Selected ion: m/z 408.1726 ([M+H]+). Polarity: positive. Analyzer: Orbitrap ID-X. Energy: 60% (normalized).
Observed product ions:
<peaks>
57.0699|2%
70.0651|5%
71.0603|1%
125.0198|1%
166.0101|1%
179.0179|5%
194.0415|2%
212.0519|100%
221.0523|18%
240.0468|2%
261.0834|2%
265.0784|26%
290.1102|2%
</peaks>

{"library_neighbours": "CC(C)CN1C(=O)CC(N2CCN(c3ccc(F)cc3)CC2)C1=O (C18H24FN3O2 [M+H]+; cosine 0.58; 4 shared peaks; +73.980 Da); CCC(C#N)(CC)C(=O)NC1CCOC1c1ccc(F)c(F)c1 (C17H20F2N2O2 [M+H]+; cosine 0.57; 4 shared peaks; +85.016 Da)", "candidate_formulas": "C20H23F2N3O4 (-0.8 ppm), C16H27F5NO3P (+1.1 ppm), C18H26ClN7S (-1.4 ppm), C17H24F3N3O5 (-3.6 ppm), C17H23FN7O2P (+4.5 ppm); 68 CHNOPSFCl formulas within 5 ppm", "formula": "C20H23F2N3O4", "fragments": "265.0784 C13H11F2N2O2+, 221.0523 C11H7F2N2O+, 179.0179 C9H3F2NO+, 70.0651 C4H8N+", "diagnostic_ions": "57.0699 = butyl cation", "rdbe": "10", "groups": "amide, methoxy, carbamate, benzene ring, pyridine, piperazine, aryl fluoride", "smiles": "COc1cc(C(=O)N2CCN(C(=O)OC(C)(C)C)CC2)nc2c(F)cc(F)cc12"}
